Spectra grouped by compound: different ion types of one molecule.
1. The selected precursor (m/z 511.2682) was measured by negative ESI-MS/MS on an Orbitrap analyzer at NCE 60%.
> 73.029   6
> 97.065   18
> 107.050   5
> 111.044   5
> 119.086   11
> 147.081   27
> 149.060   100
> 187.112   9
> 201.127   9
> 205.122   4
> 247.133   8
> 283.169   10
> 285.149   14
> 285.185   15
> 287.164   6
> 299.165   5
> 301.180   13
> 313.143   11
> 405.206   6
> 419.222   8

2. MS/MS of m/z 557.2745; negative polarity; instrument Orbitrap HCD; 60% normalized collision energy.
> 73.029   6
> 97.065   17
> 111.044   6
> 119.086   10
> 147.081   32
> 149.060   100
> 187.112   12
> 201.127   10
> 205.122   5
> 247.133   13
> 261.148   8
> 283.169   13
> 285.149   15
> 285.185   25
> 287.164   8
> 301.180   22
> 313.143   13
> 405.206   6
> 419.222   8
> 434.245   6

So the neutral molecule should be 512.2755 from 511.2682 as [M-H]-; 512.2763 from 557.2745 as [M+HCOO]-.
Q: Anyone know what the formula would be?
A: C30H40O7
Q: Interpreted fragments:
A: from the [M+HCOO]- precursor, 301.180 C19H25O3-; 285.185 C19H25O2-; 149.060 C9H9O2-; 147.081 C10H11O-; 97.065 C6H9O-
Q: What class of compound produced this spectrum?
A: Prenol lipids
Q: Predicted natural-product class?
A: Terpenoids > Triterpenoids
Q: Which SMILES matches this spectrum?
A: CC(=CC(=O)CC(C)C(=O)O)C1CC(=O)C2(C)C3=C(C(=O)CC12C)C1(C)CCC(=O)C(C)(C)C1CC3O
Q: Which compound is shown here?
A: Ganoderenic Acid D
Q: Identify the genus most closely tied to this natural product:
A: Ganoderma
